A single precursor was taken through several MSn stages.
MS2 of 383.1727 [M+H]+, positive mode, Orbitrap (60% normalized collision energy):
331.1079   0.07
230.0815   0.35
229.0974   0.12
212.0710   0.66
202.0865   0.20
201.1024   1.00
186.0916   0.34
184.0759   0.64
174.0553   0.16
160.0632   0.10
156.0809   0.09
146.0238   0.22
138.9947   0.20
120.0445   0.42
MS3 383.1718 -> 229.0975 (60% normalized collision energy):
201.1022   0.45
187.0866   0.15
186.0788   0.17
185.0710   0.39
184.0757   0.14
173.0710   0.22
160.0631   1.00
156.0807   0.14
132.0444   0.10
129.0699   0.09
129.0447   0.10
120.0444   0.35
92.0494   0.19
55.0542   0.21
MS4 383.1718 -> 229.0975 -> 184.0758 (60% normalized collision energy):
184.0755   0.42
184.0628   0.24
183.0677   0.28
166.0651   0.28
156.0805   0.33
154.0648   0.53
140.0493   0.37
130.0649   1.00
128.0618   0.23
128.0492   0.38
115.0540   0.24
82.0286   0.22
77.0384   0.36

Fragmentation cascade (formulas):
C20H23N4O4+ -(C7H10N2O2)-> C13H13N2O2+ -(CH3NO)-> C12H10NO+
FORMULA: C20H22N4O4
SMILES: NC(=O)c1ccccc1NC(=O)CCCCC(=O)Nc1ccccc1C(N)=O
NAME: N,N'-bis(2-carbamoylphenyl)hexanediamide
